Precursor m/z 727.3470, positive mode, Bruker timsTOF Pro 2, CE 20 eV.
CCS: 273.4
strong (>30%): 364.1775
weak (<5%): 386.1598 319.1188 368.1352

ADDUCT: [2M+H]+
NEUTRAL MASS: 363.1695
FORMULA: C20H21N5O2
FRAGMENTS: 364.1775 C20H22N5O2+
RDBE: 13
SMILES: CCNC(=O)c1ccc(C)c(NC(=O)c2ccc(-c3ncn(C)n3)cc2)c1
